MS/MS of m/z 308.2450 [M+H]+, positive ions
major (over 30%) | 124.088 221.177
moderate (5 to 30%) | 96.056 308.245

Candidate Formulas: C16H29N5O (+1.7 ppm), C13H30FN5O2 (-2.1 ppm), C13H33N5OS (-9.3 ppm); 6 CHNOPSFCl formulas within 10 ppm
Formula: C16H29N5O
Fragments: 221.177 C12H21N4+; 124.088 C6H10N3+; 96.056 C4H6N3+
Smiles: n1(CC)nc(C)c(CN2CCCC(N3CCOCC3)CC2)n1
Instrument: Bruker timsTOF Pro 2
Collision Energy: stepped 20/40/60 eV
Ccs: 169.7
